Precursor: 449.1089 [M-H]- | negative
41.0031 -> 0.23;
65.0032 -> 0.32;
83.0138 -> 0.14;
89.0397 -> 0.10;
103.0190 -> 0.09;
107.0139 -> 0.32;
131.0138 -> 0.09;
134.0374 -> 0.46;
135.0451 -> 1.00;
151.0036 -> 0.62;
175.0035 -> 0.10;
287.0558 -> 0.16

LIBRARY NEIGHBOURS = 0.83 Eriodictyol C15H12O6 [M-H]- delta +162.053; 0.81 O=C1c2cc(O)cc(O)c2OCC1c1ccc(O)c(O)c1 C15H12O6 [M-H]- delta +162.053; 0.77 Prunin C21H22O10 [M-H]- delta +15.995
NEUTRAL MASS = 450.1162
FORMULA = C21H22O11
FRAGMENTS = 151.0036 C7H3O4-; 135.0451 C8H7O2-; 134.0374 C8H6O2-; 107.0139 C6H3O2-; 65.0032 C4HO-
SMILES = O=C1CC(c2ccc(O)c(O)c2)Oc2cc(OC3OC(CO)C(O)C(O)C3O)cc(O)c21
NAME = Eriodictyol-7-O-glucoside
REPORTED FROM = Viscum coloratum, Viscum articulatum, Mentha x piperita, Coleogyne ramosissima, among others
INSTRUMENT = Orbitrap ID-X, MSn scans merged into one pseudo-MS2
COLLISION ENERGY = merged NCE 20/30/40/60
